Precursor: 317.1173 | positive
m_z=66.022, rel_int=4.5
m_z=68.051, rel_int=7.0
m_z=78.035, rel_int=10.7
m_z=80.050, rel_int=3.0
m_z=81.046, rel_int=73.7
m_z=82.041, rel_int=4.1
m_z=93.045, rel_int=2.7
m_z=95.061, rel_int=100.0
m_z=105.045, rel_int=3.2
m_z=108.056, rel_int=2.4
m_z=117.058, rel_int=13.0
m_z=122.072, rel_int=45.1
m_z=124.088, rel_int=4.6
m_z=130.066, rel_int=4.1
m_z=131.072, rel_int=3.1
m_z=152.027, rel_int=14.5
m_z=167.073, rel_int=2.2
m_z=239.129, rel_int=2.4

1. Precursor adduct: [M+H]+
2. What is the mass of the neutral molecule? 316.1091
3. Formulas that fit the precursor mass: C13H17F5O3 (+0.8 ppm), C16H17ClN4O (+3.0 ppm), C12H21N4O2PS (-7.1 ppm), C8H18F2N6O3S (-9.1 ppm), C9H13F5N6O (+9.2 ppm); 60 CHNOPSFCl formulas within 10 ppm
4. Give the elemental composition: C16H17ClN4O
5. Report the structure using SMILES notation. c12ccc(Cl)cc1CC(C)N2C(=O)c1cc(C)nc(NC)n1
6. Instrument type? Bruker timsTOF Pro 2
7. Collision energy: 60 eV
8. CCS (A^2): 181.3
